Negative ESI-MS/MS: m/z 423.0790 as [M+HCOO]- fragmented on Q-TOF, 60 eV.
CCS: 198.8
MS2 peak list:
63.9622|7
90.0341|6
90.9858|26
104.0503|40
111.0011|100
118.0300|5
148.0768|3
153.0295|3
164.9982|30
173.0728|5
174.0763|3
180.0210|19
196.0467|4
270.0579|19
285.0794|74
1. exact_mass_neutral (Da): 378.0805
2. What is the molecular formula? C18H19ClN2O3S
3. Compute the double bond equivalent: 10
4. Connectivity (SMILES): CC(NC(=O)c1cccc(N2CCCS2(=O)=O)c1)c1ccc(Cl)cc1
